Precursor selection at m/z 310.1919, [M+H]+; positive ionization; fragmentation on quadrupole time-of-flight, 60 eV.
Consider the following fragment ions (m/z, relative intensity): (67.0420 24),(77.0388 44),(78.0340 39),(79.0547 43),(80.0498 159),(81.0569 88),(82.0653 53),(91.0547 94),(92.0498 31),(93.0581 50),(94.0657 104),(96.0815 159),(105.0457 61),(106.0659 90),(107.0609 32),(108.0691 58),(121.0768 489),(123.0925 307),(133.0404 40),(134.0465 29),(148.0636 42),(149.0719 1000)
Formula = C19H23N3O
Fragments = 149.0719 C8H9N2O+, 123.0925 C7H11N2+, 121.0768 C7H9N2+, 96.0815 C6H10N+, 80.0498 C5H6N+
Rdbe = 10
Smiles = Cc1ccc(NC(=O)NC(Cc2ccccc2)C2CC2)c(C)n1
